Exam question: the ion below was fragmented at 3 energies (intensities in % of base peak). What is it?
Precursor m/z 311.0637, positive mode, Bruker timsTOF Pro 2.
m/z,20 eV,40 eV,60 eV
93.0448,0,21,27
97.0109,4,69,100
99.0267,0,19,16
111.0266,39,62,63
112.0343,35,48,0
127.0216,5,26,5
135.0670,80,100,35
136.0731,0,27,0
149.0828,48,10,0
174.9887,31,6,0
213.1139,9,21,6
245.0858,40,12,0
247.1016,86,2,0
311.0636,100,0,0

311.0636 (C12H15N4O2S2+) is most intense at low collision energy but is overtaken by 97.0109 (C5H5S+) at high collision energy.
adduct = [M+H]+
fragments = 174.9887 C6H7O2S2+; 135.0670 C6H7N4+; 112.0343 C6H8S+; 111.0266 C6H7S+; 99.0267 C5H7S+; 97.0109 C5H5S+; 93.0448 C5H5N2+
formula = C12H14N4O2S2
smiles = Cc1cc(S(=O)(=O)Nc2nn(C)c(C)c2C#N)sc1C
